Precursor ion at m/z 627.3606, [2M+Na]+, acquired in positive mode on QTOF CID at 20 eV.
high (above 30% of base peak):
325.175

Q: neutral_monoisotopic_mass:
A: 302.1855
Q: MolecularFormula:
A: C15H22N6O
